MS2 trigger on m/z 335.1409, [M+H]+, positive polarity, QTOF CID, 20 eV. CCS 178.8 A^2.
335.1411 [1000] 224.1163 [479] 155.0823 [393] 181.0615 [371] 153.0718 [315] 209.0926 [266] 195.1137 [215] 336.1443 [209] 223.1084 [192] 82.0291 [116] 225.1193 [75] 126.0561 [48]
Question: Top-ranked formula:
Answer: C17H19FN2O4
Question: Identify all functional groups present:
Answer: amide, alcohol, benzene ring, aryl fluoride
Question: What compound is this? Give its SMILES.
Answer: CCC(Oc1ccccc1F)C(=O)N1CC(c2cc(CO)on2)C1
Question: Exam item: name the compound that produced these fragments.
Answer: 2-(2-fluorophenoxy)-1-{3-[5-(hydroxymethyl)-1,2-oxazol-3-yl]azetidin-1-yl}butan-1-one
